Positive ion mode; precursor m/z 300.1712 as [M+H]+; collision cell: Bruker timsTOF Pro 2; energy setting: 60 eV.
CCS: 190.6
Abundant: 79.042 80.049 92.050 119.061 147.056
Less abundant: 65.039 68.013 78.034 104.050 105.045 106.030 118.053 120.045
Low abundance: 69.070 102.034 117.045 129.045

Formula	C17H21N3O2
Smiles	CC1(C)CCC(NC(=O)c2cc(-c3ccncc3)on2)CC1
